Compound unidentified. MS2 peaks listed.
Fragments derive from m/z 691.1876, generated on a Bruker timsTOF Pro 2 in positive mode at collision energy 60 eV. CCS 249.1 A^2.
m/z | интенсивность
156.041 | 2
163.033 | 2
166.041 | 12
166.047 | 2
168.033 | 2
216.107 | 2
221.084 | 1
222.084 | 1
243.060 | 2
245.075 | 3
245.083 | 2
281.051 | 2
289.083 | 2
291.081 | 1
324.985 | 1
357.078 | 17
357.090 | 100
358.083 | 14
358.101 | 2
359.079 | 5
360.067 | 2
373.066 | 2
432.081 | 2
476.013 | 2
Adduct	[2M+Na]+
Formula	C16H18N2O4S
Smiles	CCNS(=O)(=O)c1ccc2c(c1)N(C(=O)c1occc1C)CC2
